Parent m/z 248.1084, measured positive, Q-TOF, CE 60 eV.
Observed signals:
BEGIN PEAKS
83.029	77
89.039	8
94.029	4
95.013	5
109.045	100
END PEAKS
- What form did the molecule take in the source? [M+H]+
- Monoisotopic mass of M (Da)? 247.1009
- Elemental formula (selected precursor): C14H15FNO2+
- What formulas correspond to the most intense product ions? 109.045 C7H6F+, 95.013 C5H3O2+, 89.039 C7H5+
- Which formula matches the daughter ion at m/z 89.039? C7H5+
- Lost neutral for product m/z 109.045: C7H9NO2
- Signature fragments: 109.045 = fluorobenzyl
- Molecular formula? C14H14FNO2
- What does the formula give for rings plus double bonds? 8
- Predicted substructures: amide, benzene ring, furan, aryl fluoride
- Identify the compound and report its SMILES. CCN(Cc1cccc(F)c1)C(=O)c1ccoc1
- Which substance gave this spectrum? N-ethyl-N-[(3-fluorophenyl)methyl]furan-3-carboxamide
